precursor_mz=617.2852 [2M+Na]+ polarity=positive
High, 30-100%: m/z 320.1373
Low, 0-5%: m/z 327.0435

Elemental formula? C17H19N3O2
Which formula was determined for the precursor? C34H38N6NaO4+
Which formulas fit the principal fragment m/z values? 320.1373 C17H19N3NaO2+
Which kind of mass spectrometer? Bruker timsTOF Pro 2
Which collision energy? 20 eV
CCS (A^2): 250.3
